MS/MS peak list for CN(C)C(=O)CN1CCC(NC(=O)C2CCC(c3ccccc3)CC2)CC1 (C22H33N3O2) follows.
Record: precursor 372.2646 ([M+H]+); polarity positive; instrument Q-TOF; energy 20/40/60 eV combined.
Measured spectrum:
Large [30-100%]: 91.0546 372.2655. Medium [5-30%]: 70.0655 81.0702 96.0811 113.1077 117.0701 159.1172 169.1337 256.1704 299.2120. Small [0-5%]: 186.1603 270.1856.
Ion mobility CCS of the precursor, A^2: 205.1
